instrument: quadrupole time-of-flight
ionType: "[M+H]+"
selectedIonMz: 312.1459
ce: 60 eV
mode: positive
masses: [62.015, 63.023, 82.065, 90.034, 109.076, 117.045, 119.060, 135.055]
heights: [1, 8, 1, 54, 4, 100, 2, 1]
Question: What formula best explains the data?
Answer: C16H17N5O2
Question: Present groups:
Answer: amide, nitrile, pyridine, piperidine
Question: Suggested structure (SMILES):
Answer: Cc1nc(C2CCCN(C(=O)c3ccc(C#N)c(C)n3)C2)no1
